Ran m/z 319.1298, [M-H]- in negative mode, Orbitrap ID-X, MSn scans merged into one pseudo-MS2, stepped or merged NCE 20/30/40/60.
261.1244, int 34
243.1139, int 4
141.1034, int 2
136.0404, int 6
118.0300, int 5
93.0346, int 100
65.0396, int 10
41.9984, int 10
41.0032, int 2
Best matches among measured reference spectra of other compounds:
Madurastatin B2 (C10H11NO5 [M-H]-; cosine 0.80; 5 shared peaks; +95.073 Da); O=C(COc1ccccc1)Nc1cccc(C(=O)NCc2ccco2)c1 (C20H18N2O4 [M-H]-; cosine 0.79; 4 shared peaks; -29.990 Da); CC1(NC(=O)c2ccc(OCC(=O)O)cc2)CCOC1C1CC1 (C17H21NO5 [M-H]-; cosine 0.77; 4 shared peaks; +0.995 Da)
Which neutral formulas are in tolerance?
C16H20N2O5 (-0.5 ppm), C13H21FN2O6 (-4.0 ppm), C9H17FN8O4 (+4.4 ppm); 23 CHNOPSFCl formulas within 5 ppm
Empirical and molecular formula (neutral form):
C16H20N2O5
Structure, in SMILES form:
NC(=O)C1CCCC(NC(=O)c2ccc(OCC(=O)O)cc2)C1
